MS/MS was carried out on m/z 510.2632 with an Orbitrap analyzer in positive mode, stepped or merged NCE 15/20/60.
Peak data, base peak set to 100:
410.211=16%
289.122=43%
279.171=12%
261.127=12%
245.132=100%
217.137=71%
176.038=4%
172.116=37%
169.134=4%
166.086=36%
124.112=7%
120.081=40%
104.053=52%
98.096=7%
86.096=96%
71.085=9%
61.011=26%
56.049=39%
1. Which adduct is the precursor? [M+H]+
2. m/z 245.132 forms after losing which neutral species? C14H19NO4
3. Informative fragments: 120.081 = phenylalanine immonium, 86.096 = leucine/isoleucine immonium
4. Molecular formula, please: C25H39N3O6S
5. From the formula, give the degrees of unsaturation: 8
6. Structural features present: carboxylic acid; amide; carbamate; thioether; benzene ring
7. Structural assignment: CSCCC(NC(=O)OC(C)(C)C)C(=O)NC(CC(C)C)C(=O)NC(Cc1ccccc1)C(=O)O
8. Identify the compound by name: Boc-Met-Leu-Phe-OH
